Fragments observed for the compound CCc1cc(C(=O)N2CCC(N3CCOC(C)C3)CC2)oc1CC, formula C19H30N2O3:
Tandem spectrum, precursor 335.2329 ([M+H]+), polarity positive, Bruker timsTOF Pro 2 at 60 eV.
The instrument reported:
strong (>30%): 151.0763
medium (5-30%): 67.0544 95.0860
weak (<5%): 79.0542 80.0619 108.0573 136.0523
Ion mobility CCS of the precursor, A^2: 181.0
